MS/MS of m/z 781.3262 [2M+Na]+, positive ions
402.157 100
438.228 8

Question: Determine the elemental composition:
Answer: C17H25N5O3S
Question: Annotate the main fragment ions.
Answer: 402.157 C17H25N5NaO3S+
Question: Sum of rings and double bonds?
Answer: 8
Question: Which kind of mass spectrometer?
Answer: Bruker timsTOF Pro 2
Question: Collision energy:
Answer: 60 eV
Question: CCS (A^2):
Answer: 278.9
